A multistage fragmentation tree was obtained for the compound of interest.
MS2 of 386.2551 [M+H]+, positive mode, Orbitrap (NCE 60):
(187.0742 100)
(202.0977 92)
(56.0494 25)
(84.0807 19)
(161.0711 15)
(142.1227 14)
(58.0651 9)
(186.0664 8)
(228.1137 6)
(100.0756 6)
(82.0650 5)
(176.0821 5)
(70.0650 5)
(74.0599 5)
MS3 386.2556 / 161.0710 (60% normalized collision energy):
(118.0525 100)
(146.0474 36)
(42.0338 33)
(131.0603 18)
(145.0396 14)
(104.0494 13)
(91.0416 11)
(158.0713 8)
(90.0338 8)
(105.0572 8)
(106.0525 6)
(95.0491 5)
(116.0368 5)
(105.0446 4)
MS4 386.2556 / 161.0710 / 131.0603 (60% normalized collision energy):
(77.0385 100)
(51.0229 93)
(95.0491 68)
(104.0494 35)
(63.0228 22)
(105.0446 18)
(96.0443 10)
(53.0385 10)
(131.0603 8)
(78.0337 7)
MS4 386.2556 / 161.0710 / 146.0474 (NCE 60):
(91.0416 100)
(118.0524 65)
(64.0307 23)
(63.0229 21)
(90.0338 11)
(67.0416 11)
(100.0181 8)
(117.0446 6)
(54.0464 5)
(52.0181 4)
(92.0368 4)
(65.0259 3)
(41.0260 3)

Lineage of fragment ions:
C21H32N5O2+, minus C12H23N3O gives C9H9N2O+, minus CH2O gives C8H7N2+
C21H32N5O2+, minus C12H23N3O gives C9H9N2O+, minus CH3 gives C8H6N2O+
1. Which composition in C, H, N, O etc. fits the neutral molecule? C21H31N5O2
2. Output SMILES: COc1cccc2ncnc(N3CCN(CC4CN(C(C)C)CCO4)CC3)c12
